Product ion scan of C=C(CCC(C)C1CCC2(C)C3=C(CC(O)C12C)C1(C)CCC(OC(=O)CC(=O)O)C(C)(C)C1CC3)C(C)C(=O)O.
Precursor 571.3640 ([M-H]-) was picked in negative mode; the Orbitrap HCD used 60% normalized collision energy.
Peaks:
(57.0342 49),
(59.0134 100),
(259.2059 32),
(261.2204 49)
